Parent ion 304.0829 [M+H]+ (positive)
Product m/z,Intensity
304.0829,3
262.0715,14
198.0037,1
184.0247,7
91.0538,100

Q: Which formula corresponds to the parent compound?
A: C16H17NOS2
Q: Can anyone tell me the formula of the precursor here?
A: C16H18NOS2+
Q: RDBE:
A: 9
Q: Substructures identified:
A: ketone; thioether; benzene ring; pyridine
Q: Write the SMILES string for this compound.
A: C(C)(=O)c1c(SC)cc(C)n(Cc2ccccc2)c1=S
Q: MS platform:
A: Orbitrap ID-X
Q: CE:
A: NCE 30%
